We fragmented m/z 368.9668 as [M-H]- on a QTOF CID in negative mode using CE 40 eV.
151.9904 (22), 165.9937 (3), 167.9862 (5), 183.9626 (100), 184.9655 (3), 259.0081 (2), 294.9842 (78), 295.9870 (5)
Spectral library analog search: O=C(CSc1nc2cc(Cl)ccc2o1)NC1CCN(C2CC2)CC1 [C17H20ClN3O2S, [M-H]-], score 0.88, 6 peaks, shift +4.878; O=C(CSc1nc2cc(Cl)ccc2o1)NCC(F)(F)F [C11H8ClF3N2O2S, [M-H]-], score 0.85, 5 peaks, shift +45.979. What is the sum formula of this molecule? C15H9Cl2FN2O2S. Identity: 2-[(5-chloro-1,3-benzoxazol-2-yl)sulfanyl]-N-(2-chloro-4-fluorophenyl)acetamide. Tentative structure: O=C(CSc1nc2cc(Cl)ccc2o1)Nc1ccc(F)cc1Cl.
